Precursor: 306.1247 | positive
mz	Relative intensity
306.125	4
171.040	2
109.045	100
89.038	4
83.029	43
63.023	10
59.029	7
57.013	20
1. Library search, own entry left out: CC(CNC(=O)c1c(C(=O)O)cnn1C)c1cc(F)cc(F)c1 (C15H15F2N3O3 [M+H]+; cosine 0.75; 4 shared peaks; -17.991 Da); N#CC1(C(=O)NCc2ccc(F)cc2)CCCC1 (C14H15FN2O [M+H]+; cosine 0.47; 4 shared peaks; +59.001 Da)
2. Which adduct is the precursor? [M+H]+
3. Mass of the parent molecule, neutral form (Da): 305.1176
4. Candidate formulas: C15H16FN3O3 (-0.5 ppm), C7H18ClF2N7O2 (-1.4 ppm), C10H19F4N3OS (-3.5 ppm); 20 CHNOPSFCl formulas within 5 ppm
5. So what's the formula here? C15H16FN3O3
6. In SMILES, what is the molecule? CCOC(=O)c1cc(C(=O)NCc2cccc(F)c2)nn1C
7. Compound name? ethyl 3-{[(3-fluorobenzyl)amino]carbonyl}-1-methyl-1H-pyrazole-5-carboxylate
8. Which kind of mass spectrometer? Orbitrap ID-X, MSn scans merged into one pseudo-MS2
9. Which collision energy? stepped or merged NCE 15/20/40/60
